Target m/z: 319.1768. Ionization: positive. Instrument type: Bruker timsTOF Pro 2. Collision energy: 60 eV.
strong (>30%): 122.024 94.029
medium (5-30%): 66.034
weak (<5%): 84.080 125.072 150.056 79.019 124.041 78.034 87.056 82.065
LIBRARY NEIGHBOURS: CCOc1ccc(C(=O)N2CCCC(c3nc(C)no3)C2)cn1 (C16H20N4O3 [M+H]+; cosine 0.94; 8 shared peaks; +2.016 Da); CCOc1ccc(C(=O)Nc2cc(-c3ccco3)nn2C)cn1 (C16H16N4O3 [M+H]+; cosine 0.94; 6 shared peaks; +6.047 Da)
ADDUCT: [M+H]+
FORMULA: C16H22N4O3
DIAGNOSTIC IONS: 84.080 = tetrahydropyridinium (piperidine type)
GROUPS: amide; urea; pyridine; piperidine
SMILES: CCOc1ccc(C(=O)N2CCC(N3CCNC3=O)CC2)cn1
